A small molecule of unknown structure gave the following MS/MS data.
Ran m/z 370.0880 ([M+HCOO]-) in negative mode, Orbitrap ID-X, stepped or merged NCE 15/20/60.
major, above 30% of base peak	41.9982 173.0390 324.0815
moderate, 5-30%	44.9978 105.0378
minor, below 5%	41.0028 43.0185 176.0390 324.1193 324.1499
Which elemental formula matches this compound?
C14H16FN3O3S
What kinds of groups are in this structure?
amide; thioether; benzene ring; aryl fluoride
SMILES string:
CCOCCSc1nnc(CNC(=O)c2ccc(F)cc2)o1
